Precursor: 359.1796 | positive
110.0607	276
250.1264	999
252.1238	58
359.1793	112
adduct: [M+H]+
candidate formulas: C16H29ClF2O4 (+0.2 ppm), C20H26N2O2S (+2.3 ppm), C12H23ClN10O (-6.0 ppm), C18H25F3N2S (+9.1 ppm), C9H24ClFN10O2 (-9.2 ppm); 68 CHNOPSFCl formulas within 10 ppm
formula: C20H26N2O2S
precursor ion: C20H27N2O2S+
fragments: 250.1264 C14H20NOS+, 110.0607 C6H8NO+
smiles: Cc1noc(C)c1CSc1ccccc1C(=O)N1CCCCCCC1
name: 1-(2-{[(3,5-dimethyl-1,2-oxazol-4-yl)methyl]sulfanyl}benzoyl)azocane
instrument: Bruker timsTOF Pro 2
collision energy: 20 eV
ccs: 178.1
